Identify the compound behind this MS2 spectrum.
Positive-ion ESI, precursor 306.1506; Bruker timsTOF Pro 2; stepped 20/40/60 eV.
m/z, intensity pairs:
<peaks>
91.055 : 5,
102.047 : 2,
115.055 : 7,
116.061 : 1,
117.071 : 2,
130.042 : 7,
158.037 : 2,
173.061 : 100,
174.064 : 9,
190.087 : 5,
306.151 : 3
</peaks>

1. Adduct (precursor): [M+H]+
2. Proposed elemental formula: C17H20FNO3
3. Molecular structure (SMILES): CCc1ccc2occ(C(=O)NC3(CF)CCOCC3)c2c1
4. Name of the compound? 5-ethyl-N-[4-(fluoromethyl)oxan-4-yl]-1-benzofuran-3-carboxamide
